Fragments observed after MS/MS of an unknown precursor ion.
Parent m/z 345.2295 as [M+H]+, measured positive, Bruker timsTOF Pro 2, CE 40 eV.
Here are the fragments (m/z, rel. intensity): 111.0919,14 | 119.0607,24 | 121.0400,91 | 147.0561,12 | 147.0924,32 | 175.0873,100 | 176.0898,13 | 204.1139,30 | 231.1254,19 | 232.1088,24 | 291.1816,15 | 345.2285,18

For [M+H]+ the neutral molecule weighs 345.2295 - 1.0073 = 344.2222.
Mass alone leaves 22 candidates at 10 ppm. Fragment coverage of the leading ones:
C19H28N4O2 +2.9 ppm, 97%
C9H26F2N10O2 +4.1 ppm, 45%
C14H29ClN8 +5.4 ppm, 82%
C12H25FN10O +7.4 ppm, 57%
C14H26F2N8 -7.6 ppm, 45%
The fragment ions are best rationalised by C19H28N4O2 (delta +2.9 ppm, RDBE 8).
Peak-by-peak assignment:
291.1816 C15H23N4O2+, loss of C4H6
232.1088 C12H14N3O2+, loss of C7H15N
231.1254 C12H15N4O+, loss of C7H14O
204.1139 C11H14N3O+, loss of C8H15NO
175.0873 C10H11N2O+, loss of C9H18N2O
147.0924 C9H11N2+, loss of C10H18N2O2
121.0400 C6H5N2O+, loss of C13H24N2O
119.0607 C7H7N2+, loss of C12H22N2O2
111.0919 C6H11N2+, loss of C13H18N2O2
Identified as CC(C)NC(=O)C1CCCN(C(=O)c2ccnc(NC3CCC3)c2)C1 (molecular formula C19H28N4O2).
